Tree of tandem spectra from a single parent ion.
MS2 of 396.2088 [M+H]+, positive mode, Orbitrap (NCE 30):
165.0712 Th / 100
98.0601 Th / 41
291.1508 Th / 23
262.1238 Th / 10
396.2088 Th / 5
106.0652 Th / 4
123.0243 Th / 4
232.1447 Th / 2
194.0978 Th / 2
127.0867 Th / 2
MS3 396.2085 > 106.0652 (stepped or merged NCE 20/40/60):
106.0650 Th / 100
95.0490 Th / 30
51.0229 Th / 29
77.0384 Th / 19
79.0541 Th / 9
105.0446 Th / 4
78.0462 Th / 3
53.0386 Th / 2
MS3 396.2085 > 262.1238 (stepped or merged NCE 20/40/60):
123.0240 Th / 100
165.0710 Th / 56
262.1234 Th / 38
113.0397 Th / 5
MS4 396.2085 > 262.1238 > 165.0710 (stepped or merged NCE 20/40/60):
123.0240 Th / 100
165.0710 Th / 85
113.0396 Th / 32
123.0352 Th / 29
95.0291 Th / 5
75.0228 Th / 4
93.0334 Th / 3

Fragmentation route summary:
C23H27FN3O2+ -(C16H19FN2O2)-> C7H8N+
C23H27FN3O2+ -(C8H10N2)-> C15H17FNO2+ -(C5H7NO)-> C10H10FO+
- Which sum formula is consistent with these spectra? C23H26FN3O2
- Any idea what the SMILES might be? O=C(CCCN1CCC2(CC1)C(=O)NCN2c1ccccc1)c1ccc(F)cc1
- Which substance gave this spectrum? spiperone
